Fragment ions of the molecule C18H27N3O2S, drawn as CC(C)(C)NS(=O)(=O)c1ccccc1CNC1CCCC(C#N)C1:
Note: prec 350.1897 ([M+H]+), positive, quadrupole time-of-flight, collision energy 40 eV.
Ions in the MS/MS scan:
strong (>30%): 134.006 [C7H4NS+] 170.027 [C7H8NO2S+] 294.128 [C14H20N3O2S+]
medium (5-30%): 109.011 [C6H5S+] 125.006 [C6H5OS+] 125.108 [C7H13N2+] 152.017 [C7H6NOS+] 153.002 [C7H5O2S+]
weak (<5%): 81.071 [C6H9+] 108.081 [C7H10N+]
